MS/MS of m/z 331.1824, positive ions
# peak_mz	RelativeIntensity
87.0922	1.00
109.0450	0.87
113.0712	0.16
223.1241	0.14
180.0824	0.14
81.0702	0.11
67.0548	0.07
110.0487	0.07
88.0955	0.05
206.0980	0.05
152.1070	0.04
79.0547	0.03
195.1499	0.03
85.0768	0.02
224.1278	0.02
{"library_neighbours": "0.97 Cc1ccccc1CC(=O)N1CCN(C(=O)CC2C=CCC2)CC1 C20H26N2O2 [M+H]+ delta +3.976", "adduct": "[M+H]+", "candidate_formulas": "C11H25ClF2N6O (+1.5 ppm), C19H23FN2O2 (+2.3 ppm), C14H24ClFN6 (+4.9 ppm); 40 CHNOPSFCl formulas within 10 ppm", "formula": "C19H23FN2O2", "precursor_ion": "C19H24FN2O2+", "fragments": "223.1241 C12H16FN2O+; 206.0980 C12H13FNO+; 180.0824 C10H11FNO+; 113.0712 C5H9N2O+; 109.0450 C7H6F+; 87.0922 C4H11N2+; 81.0702 C6H9+; 67.0548 C5H7+", "diagnostic_ions": "109.0450 = fluorobenzyl", "smiles": "c1cccc(F)c1CC(=O)N1CCN(C(=O)CC2C=CCC2)CC1", "name": "2-(cyclopent-2-en-1-yl)-1-{4-[2-(2-fluorophenyl)acetyl]piperazin-1-yl}ethan-1-one", "instrument": "Bruker timsTOF Pro 2", "collision_energy": "40 eV", "ccs": "179.6"}
